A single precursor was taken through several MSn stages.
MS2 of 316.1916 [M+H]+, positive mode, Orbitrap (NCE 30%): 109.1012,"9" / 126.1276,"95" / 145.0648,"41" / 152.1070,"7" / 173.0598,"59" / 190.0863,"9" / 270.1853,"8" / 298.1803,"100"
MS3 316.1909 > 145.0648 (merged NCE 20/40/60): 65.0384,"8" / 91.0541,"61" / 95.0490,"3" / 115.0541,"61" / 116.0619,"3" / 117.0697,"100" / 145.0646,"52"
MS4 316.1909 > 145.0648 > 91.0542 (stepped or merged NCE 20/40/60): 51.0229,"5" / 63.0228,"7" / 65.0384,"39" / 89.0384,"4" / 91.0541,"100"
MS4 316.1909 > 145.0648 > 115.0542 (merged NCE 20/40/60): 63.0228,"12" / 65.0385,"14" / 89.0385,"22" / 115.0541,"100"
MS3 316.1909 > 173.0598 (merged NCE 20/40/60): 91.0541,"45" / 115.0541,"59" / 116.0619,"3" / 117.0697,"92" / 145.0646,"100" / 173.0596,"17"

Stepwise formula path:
C19H26NO3+ -(C9H17NO2)-> C10H9O+ -(C3H2O)-> C7H7+
C19H26NO3+ -(C9H17NO2)-> C10H9O+ -(CH2O)-> C9H7+
C19H26NO3+ -(C8H17NO)-> C11H9O2+
Empirical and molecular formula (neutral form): C19H25NO3. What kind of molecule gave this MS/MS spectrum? Phenylpropanoids and polyketides > Phenylpropanoic acids. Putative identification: Mitiglinide. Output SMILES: O=C(O)C(CC(=O)N1CC2CCCCC2C1)Cc1ccccc1.
